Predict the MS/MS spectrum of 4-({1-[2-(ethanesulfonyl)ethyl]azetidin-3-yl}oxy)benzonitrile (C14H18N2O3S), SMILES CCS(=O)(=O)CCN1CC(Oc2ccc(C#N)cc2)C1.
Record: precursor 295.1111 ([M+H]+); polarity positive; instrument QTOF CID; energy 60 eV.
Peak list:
77.039:38[C6H5+] 89.039:28[C7H5+] 90.047:32[C7H6+] 91.045:16[C3H9NS+] 102.035:20[C7H4N+] 103.055:41[C8H7+] 104.051:23[C7H6N+] 116.050:100[C8H6N+] 119.037:55[C7H5NO+] 130.066:14[C9H8N+] 132.045:19[C8H6NO+] 144.045:11[C9H6NO+]
CCS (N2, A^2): 177.7
